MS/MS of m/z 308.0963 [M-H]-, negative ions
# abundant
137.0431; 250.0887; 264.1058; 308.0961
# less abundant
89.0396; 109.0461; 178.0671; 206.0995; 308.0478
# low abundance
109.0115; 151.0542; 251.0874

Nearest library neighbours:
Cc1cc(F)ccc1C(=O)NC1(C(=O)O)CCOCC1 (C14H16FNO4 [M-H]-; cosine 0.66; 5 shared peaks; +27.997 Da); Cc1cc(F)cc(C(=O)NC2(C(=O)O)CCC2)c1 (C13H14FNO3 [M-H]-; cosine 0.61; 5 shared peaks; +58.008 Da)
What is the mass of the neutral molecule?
309.1035
Predicted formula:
C15H19NO4S
What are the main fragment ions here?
264.1058 C14H18NO2S-; 250.0887 C13H16NO2S-; 206.0995 C12H16NS-; 137.0431 C8H9S-; 109.0115 C6H5S-
Neutral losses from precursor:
CO2 (carbon dioxide) to 264.1058
Elucidated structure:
O=C(O)CC1COCCN1C(=O)c1csc2c1CCCC2
Library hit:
2-[4-(4,5,6,7-tetrahydro-1-benzothiophene-3-carbonyl)morpholin-3-yl]acetic acid
Instrument:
Bruker timsTOF Pro 2
Which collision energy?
20/40/60 eV combined
CCS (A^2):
181.3
